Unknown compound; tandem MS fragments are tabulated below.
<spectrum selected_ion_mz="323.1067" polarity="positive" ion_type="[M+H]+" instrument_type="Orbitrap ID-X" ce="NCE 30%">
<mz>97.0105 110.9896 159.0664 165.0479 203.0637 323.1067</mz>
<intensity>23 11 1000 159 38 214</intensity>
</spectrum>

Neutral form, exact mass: 322.1001
Anyone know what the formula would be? C16H14N6S
Number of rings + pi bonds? 13
Assigned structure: CN(c1nc2ccccc2s1)C1CN(c2nccnc2C#N)C1
